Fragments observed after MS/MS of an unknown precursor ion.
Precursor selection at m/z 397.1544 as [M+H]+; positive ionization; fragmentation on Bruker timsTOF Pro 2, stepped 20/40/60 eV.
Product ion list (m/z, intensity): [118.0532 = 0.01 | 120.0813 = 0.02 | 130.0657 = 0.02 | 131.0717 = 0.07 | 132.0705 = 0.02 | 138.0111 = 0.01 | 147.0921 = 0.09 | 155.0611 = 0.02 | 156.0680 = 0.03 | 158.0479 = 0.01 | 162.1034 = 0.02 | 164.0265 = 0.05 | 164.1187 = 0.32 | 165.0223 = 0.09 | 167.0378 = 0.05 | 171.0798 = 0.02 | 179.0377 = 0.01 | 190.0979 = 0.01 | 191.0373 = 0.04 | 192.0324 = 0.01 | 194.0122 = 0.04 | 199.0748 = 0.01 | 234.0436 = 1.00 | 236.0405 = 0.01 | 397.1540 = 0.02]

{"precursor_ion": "C20H22ClN6O+", "fragments": "234.0436 C11H9ClN3O+, 191.0373 C10H8ClN2+, 164.1187 C9H14N3+, 147.0921 C9H11N2+, 131.0717 C9H9N+", "formula": "C20H21ClN6O", "rdbe": "13", "name": "N-[1-(4-chlorophenyl)-5-methyl-1H-pyrazol-3-yl]-4-(pyrimidin-4-yl)piperidine-1-carboxamide", "smiles": "Cc1cc(NC(=O)N2CCC(c3ccncn3)CC2)nn1-c1ccc(Cl)cc1"}
